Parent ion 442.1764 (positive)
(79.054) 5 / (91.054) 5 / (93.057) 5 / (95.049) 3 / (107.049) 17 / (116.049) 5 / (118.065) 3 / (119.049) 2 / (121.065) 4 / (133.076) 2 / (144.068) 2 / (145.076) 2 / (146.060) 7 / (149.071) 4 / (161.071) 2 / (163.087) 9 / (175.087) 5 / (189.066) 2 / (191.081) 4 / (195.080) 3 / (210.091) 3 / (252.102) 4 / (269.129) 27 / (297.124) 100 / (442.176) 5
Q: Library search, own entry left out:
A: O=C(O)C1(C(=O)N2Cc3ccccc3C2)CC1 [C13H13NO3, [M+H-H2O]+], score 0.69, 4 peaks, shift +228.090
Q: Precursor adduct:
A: [M+H]+
Q: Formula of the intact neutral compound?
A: C26H23N3O4
Q: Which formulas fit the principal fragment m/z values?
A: 297.124 C17H17N2O3+; 269.129 C16H17N2O2+; 175.087 C10H11N2O+; 163.087 C9H11N2O+; 146.060 C9H8NO+; 116.049 C8H6N+; 107.049 C7H7O+; 79.054 C6H7+
Q: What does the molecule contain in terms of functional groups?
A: amide; methoxy; benzene ring; pyridine
Q: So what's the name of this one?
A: N'-{4-methoxy-3-[(8-quinolinyloxy)methyl]benzylidene}-2-phenoxyacetohydrazide
Q: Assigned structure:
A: COc1ccc(C=NNC(=O)COc2ccccc2)cc1COc1cccc2cccnc12
Q: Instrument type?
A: Orbitrap ID-X
Q: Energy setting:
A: stepped or merged NCE 20/30/60
